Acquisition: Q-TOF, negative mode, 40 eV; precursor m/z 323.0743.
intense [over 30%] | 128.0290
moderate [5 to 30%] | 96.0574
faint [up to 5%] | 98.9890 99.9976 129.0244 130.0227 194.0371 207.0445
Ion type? [M-H]-. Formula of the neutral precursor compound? C14H17ClN4OS. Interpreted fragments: 128.0290 C4H6N3S-; 99.9976 C2H2N3S-; 96.0574 C4H6N3-. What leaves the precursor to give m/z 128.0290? C10H10ClNO. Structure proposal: CCn1cnnc1SC(C)C(=O)NCc1ccc(Cl)cc1.
